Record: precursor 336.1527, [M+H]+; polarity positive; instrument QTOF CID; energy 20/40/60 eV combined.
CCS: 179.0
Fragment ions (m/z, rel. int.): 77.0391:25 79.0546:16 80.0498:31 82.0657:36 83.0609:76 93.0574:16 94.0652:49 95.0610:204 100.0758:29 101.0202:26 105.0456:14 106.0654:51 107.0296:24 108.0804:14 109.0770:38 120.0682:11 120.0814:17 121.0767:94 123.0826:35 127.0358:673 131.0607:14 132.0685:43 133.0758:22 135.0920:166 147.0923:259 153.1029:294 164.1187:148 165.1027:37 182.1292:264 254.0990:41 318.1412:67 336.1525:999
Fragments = 182.1292 C9H16N3O+, 164.1187 C9H14N3+, 135.0920 C8H11N2+, 127.0358 C7H5F2+, 83.0609 C4H7N2+
Formula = C17H19F2N3O2
Smiles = Cn1cc(C2CN(C(=O)Cc3cc(F)ccc3F)CC2CO)cn1
